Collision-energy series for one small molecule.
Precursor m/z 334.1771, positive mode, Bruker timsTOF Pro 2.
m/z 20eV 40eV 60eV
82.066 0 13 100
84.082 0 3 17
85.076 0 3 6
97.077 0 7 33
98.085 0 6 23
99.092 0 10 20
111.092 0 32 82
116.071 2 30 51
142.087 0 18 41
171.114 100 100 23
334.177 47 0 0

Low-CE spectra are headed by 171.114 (C8H15N2O2+); high-CE spectra are headed by 82.066 (C5H8N+).
{"adduct": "[M+H]+", "formula": "C17H23N3O4", "smiles": "COCC(=O)N1CCN(CC(=O)N2CCOc3ccccc32)CC1"}
